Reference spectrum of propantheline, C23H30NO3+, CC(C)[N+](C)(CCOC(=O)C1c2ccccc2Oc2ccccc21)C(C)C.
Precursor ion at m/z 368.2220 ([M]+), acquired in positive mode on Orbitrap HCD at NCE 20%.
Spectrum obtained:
strong (>30%): 100.112 [C6H14N+] 181.065 [C13H9O+] 368.222 [C23H30NO3+]
medium (5-30%): 253.086 [C16H13O3+] 326.176 [C20H24NO3+]
weak (<5%): 58.065 223.112
